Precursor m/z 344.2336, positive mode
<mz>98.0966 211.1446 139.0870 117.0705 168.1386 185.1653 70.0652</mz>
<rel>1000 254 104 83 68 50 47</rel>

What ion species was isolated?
[M+H]+
Elemental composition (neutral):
C20H29N3O2
Can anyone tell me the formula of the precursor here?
C20H30N3O2+
Proposed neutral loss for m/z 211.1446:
C9H11N
Annotation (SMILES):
O=C(NC1CCN(CC2CCOC2)CC1)NC1Cc2ccccc2C1
Which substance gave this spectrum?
3-(2,3-dihydro-1H-inden-2-yl)-1-{1-[(oxolan-3-yl)methyl]piperidin-4-yl}urea
MS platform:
Bruker timsTOF Pro 2
CE:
40 eV
CCS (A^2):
190.1
